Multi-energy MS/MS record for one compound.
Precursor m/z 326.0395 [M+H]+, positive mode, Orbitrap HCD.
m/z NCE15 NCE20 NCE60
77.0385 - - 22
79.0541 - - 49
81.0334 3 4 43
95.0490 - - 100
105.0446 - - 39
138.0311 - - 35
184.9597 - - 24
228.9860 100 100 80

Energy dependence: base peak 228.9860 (C9H10BrO2+) at low CE -> 95.0490 (C6H7O+) at high CE.
formula	C14H16BrNO3
smiles	COc1cc(CNCc2ccco2)cc(Br)c1OC
name	1-(3-bromo-4,5-dimethoxyphenyl)-N-(furan-2-ylmethyl)methanamine
